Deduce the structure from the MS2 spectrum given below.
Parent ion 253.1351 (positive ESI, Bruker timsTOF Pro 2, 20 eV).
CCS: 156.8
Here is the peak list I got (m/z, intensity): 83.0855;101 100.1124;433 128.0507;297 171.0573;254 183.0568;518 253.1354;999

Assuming [M+H]+, what neutral mass results? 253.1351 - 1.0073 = 252.1278 Da.
formula_candidates=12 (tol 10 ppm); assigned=C13H17FN2O2; error=+1.7 ppm; rdbe=6
Fragment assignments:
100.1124 C6H14N+, loss of C7H4FNO2
83.0855 C6H11+, loss of C7H7FN2O2
Hit: 1-[(6-fluoro-1,3-benzoxazol-2-yl)amino]-2,3-dimethylbutan-2-ol, C13H17FN2O2, CC(C)C(C)(O)CNc1nc2ccc(F)cc2o1
